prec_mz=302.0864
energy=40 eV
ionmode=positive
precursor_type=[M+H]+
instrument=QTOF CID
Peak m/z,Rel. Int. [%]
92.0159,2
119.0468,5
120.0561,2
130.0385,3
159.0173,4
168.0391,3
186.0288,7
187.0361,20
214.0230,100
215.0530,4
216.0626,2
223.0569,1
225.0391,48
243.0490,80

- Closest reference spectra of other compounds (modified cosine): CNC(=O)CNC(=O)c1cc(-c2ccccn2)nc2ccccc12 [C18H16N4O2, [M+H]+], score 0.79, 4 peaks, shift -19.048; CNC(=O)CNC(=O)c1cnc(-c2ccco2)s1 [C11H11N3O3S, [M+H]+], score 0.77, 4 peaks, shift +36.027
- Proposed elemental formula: C11H10F3N5O2
- What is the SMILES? C(NC(=O)c1nc(C(F)(F)F)n2ccncc12)C(=O)NC
- Known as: N-methyl-2-{[3-(trifluoromethyl)imidazo[1,5-a]pyrazin-1-yl]formamido}acetamide
